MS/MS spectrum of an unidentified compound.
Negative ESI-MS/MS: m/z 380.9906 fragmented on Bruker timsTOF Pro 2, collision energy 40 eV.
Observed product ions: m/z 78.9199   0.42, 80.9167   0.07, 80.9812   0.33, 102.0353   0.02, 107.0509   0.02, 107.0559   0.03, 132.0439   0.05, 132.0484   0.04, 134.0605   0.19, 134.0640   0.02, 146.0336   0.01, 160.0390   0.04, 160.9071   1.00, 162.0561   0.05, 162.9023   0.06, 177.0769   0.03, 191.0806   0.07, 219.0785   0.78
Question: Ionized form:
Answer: [M-H]-
Question: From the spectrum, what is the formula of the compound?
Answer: C15H15BrN2O3S
Question: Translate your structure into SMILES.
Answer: COc1cccc(CNC(=O)CNC(=O)c2ccc(Br)s2)c1
